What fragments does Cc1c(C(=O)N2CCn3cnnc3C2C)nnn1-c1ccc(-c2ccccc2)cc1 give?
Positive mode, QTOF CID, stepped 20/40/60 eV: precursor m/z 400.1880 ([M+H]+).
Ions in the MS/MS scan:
400.1905 ... 100 | 234.0945 ... 36 | 236.1086 ... 23 | 206.0973 ... 23 | 194.0973 ... 17 | 153.0706 ... 9 | 305.1410 ... 8 | 165.0729 ... 7 | 204.0867 ... 7 | 137.0831 ... 7 | 152.0629 ... 7 | 303.1505 ... 4 | 191.0759 ... 4 | 193.0871 ... 4 | 179.0860 ... 4 | 178.0780 ... 4 | 205.0899 ... 4
CCS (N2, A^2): 212.2
